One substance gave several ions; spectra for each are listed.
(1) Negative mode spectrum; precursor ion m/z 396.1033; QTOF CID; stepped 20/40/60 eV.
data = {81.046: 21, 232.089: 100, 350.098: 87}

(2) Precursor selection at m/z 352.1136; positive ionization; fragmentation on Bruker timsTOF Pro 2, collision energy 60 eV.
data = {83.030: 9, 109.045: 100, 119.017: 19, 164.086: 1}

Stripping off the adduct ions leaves 351.1051 from 396.1033 as [M+HCOO]-, 351.1063 from 352.1136 as [M+H]+.
Formula: C16H18FN3O3S
Fragments: from the [M+H]+ precursor, 119.017 C4H7O2S+; 109.045 C7H6F+
Smiles: Cc1c(C(=O)NCc2ccc(F)cc2)cnn1C1CCS(=O)(=O)C1
